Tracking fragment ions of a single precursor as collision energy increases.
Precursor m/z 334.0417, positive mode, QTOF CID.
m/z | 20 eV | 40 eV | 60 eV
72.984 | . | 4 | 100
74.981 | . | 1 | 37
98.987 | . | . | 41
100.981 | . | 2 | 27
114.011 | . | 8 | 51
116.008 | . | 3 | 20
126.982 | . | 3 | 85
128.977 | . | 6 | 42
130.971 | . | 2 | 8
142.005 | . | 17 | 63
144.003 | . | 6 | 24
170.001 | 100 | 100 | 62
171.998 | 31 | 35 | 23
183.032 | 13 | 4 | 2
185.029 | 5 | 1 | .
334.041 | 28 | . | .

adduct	[M+H]+
fragments	183.032 C8H8ClN2O+, 170.001 C7H5ClNO2+, 142.005 C6H5ClNO+, 126.982 C5H2ClNO+, 114.011 C5H5ClN+, 98.987 C4H2ClN+
formula	C15H12ClN3O2S
smiles	COc1ncc(C(=O)N(C)c2nc3ccccc3s2)cc1Cl
name	N-(1,3-benzothiazol-2-yl)-5-chloro-6-methoxy-N-methylpyridine-3-carboxamide
